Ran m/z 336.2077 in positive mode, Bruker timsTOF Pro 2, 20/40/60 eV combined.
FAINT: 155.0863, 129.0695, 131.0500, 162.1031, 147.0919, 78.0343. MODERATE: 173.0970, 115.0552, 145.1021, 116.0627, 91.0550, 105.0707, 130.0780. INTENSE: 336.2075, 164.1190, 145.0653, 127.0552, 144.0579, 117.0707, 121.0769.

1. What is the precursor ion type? [M+H]+
2. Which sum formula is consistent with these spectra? C21H25N3O
3. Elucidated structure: CCc1ccccc1C1CC1C(=O)N1CCN(c2ccccn2)CC1
